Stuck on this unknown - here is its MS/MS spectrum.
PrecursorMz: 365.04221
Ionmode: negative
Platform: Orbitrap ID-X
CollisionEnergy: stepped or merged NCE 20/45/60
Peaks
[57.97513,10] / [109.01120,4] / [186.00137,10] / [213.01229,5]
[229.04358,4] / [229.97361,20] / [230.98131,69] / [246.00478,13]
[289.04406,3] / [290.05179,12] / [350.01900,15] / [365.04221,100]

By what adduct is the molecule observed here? [M-H]-
What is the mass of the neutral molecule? 366.0497
Which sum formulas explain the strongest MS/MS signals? 350.01900 C18H10N2O2S2-
Proposed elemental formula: C19H14N2O2S2
Substructure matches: methoxy; benzene ring; thiophene; pyrimidine
Which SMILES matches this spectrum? COc1ccc(-c2csc3[nH]c(=S)n(-c4ccccc4)c(=O)c23)cc1
